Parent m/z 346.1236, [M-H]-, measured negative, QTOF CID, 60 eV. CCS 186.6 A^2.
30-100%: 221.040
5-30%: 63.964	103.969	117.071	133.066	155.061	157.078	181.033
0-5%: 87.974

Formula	C17H21N3O3S
Smiles	O=S(=O)(Nc1nnc(CC2CCCC2)o1)c1ccc2c(c1)CCC2
Name	N-[5-(cyclopentylmethyl)-1,3,4-oxadiazol-2-yl]-2,3-dihydro-1H-indene-5-sulfonamide
